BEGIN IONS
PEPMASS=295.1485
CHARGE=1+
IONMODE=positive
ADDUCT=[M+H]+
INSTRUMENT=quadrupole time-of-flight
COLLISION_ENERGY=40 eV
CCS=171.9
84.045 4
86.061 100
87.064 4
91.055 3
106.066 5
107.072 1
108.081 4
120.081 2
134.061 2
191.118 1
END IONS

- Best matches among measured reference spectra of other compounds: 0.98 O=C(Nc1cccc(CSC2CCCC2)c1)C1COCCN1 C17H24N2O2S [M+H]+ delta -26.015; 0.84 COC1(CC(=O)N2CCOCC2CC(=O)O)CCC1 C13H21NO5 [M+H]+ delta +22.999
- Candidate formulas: C12H23FN2O3S (-0.4 ppm), C15H22N2O2S (+3.5 ppm), C11H22N2O7 (-5.0 ppm), C17H23ClO2 (+8.7 ppm), C8H19FN8OS (+8.7 ppm); 25 CHNOPSFCl formulas within 10 ppm
- Assigned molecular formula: C15H22N2O2S
- Assign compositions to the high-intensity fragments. 108.081 C7H10N+, 106.066 C7H8N+, 86.061 C4H8NO+
- Predicted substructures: amide, secondary amine, thioether, benzene ring, morpholine
- Structure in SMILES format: CC(C)SCc1cccc(NC(=O)C2COCCN2)c1
